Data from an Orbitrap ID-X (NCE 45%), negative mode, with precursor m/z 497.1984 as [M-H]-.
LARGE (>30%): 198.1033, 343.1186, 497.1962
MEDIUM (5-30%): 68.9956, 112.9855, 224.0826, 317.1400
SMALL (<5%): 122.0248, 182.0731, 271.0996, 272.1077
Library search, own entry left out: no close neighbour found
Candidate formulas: C32H26N4O2 (+0.2 ppm), C20H37F2N4O2PS2 (-1.4 ppm), C23H33Cl2FN6O (-4.0 ppm); 157 CHNOPSFCl formulas within 5 ppm
Assigned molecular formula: C32H26N4O2
Which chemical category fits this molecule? Benzenoids > Benzene and substituted derivatives > Anilides
Resolved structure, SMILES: Cc1nc2c([nH]1)CCN(C(=O)c1ccc(NC(=O)c3ccccc3-c3ccccc3)cc1)c1ccccc1-2
Substance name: Conivaptan
